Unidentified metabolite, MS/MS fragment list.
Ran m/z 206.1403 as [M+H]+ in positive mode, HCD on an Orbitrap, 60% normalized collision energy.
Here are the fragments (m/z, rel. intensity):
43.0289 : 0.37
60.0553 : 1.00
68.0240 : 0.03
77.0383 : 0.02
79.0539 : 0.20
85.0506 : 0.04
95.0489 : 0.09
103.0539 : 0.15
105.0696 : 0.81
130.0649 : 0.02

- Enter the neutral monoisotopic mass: 205.1327
- Looking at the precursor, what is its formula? C10H16N5+
- Formula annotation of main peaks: 105.0696 C8H9+, 60.0553 CH6N3+, 43.0289 CH3N2+
- What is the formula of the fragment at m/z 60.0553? CH6N3+
- Mass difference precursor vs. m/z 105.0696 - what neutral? C2H7N5
- What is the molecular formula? C10H15N5
- Ring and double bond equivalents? 6
- Predicted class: Guanidines
- Functional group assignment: guanidine; benzene ring
- Give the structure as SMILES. NC(N)=NC(N)=NCCc1ccccc1
- Name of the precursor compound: Phenformin
